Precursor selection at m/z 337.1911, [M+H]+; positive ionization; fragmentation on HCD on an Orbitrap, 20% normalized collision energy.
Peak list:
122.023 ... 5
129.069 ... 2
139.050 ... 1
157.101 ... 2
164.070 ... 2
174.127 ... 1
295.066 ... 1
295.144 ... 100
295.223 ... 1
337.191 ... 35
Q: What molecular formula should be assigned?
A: C21H24N2O2
Q: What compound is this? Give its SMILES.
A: c1(C(=O)N2CC3(CC(c4ccccc4)C3)C2)ccc(OC(C)C)nc1
